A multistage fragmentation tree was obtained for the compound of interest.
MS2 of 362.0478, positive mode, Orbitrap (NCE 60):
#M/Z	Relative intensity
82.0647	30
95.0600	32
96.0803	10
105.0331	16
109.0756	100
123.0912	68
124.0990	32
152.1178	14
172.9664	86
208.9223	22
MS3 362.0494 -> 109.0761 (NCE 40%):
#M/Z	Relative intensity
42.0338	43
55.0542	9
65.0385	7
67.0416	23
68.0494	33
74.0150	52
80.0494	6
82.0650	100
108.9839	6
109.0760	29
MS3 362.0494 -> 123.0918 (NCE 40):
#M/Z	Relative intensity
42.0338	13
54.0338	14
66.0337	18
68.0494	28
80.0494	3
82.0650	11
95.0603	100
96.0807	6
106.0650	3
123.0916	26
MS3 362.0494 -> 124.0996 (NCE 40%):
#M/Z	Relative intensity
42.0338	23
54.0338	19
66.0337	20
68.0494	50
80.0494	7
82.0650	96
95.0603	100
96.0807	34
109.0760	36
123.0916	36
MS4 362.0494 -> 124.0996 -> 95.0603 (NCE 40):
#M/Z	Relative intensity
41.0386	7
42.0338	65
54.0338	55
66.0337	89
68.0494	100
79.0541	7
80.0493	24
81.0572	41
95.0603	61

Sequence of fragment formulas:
C14H18Cl2N3O2S+ -(C8H9Cl2NO2S)-> C6H9N2+
C14H18Cl2N3O2S+ -(C7H7Cl2NO2S)-> C7H11N2+
C14H18Cl2N3O2S+ -(C7H6Cl2NO2S)-> C7H12N2+ -(C2H5)-> C5H7N2+
Question: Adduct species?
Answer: [M+H]+
Question: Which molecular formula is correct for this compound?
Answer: C14H17Cl2N3O2S
Question: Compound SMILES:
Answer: CCn1ncc(CN(C)S(=O)(=O)c2cc(Cl)ccc2Cl)c1C
